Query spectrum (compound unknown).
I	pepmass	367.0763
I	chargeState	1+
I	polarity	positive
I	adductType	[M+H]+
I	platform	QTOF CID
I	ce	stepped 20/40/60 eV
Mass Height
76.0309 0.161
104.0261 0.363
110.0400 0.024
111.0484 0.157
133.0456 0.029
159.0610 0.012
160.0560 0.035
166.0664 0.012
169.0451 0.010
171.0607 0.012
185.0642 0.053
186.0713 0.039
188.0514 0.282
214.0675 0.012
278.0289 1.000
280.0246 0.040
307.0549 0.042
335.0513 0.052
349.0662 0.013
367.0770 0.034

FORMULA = C16H15FN2O5S
SMILES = COC(=O)CNC(=O)c1cccc(S(=O)(=O)Nc2ccc(F)cc2)c1
